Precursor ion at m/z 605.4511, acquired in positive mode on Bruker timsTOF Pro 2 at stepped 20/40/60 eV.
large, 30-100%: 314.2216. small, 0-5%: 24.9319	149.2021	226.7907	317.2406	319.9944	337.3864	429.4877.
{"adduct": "[2M+Na]+", "neutral_mass": "291.2311", "formula": "C17H29N3O"}
